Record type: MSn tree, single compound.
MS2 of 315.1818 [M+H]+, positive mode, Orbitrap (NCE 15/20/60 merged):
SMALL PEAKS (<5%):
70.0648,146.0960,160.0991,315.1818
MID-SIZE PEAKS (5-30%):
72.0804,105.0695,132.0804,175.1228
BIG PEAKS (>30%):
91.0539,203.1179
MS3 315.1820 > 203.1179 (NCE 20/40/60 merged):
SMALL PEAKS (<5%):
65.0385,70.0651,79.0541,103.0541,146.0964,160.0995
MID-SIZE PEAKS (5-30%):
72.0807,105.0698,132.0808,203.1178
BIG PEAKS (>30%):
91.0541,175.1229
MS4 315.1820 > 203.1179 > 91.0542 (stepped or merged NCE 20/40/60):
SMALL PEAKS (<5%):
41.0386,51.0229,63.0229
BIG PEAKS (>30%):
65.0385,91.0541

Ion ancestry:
C17H23N4O2+ -(C5H8N2O)-> C12H15N2O+ -(C5H8N2O)-> C7H7+
Q: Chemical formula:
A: C17H22N4O2
Q: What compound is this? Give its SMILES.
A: CC(C)c1noc(CN2CCN(Cc3ccccc3)C(=O)C2)n1
